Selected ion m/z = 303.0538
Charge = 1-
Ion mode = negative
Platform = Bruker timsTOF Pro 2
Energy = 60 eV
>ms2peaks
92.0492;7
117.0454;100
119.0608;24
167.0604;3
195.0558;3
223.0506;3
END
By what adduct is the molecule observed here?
[M-H]-
Formula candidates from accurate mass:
C15H13ClN2O3 (-1.3 ppm), C8H12F4N4O2S (-2.1 ppm), C8H10ClFN8O2 (+3.8 ppm), C16H8N4O3 (+4.7 ppm), C7H18Cl2N6OS (-9.6 ppm); 66 CHNOPSFCl formulas within 10 ppm
Formula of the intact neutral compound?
C15H13ClN2O3
Assigned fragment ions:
119.0608 C7H7N2-, 117.0454 C7H5N2-, 92.0492 C6H6N-
Which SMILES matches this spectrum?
COc1cc(C(=O)N2CCc3cnccc32)cc(Cl)c1O
Assigned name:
2-chloro-6-methoxy-4-{1H,2H,3H-pyrrolo[3,2-c]pyridine-1-carbonyl}phenol
